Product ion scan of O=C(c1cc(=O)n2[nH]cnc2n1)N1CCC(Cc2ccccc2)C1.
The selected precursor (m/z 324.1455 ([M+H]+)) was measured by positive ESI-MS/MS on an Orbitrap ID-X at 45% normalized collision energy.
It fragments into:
Peak m/z	Abund	Ion
324.1452	39	C17H18N5O2+
192.0515	14	C7H6N5O2+
165.0407	25	C6H5N4O2+
160.1120	27	C11H14N+
150.0297	24
145.1011	66	C11H13+
143.0854	25	C11H11+
137.0457	44	C5H5N4O+
135.0300	10	C5H3N4O+
117.0698	43	C9H9+
91.0541	100	C7H7+
